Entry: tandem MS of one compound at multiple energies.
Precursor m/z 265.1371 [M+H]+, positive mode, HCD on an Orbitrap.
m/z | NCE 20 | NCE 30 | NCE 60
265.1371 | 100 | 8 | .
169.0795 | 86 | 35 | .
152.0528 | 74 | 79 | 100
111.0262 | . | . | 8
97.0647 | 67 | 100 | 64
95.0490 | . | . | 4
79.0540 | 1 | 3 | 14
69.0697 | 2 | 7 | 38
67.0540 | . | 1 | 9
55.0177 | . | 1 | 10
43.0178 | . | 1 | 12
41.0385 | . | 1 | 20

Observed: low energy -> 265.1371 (C14H21N2OS+) base peak; high energy -> 152.0528 (C8H10NS+) base peak.
Give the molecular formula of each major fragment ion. 169.0795 C8H13N2S+; 152.0528 C8H10NS+; 97.0647 C6H9O+; 79.0540 C6H7+; 69.0697 C5H9+; 55.0177 C3H3O+; 43.0178 C2H3O+; 41.0385 C3H5+. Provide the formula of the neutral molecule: C14H20N2OS. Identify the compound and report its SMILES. C1CCCc2sc(CNC(=O)C3CC3(C)C)nc21. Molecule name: 2,2-dimethyl-N-[(4,5,6,7-tetrahydro-1,3-benzothiazol-2-yl)methyl]cyclopropane-1-carboxamide.
